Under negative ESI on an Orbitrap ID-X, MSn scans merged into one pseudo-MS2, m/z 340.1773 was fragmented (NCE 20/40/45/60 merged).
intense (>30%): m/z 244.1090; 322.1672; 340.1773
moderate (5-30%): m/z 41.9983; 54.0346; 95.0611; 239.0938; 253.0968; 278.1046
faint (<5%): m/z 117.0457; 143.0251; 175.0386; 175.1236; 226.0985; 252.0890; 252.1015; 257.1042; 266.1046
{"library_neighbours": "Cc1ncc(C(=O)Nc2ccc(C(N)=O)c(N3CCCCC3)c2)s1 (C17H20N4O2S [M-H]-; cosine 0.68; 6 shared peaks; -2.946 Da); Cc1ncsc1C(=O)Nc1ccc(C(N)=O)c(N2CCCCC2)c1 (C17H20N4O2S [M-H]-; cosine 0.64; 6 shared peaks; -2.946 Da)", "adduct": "[M-H]-", "neutral_mass": "341.1852", "formula": "C18H23N5O2", "smiles": "Cc1cc(C(=O)Nc2ccc(C(N)=O)c(N3CCCCC3)c2)n(C)n1"}
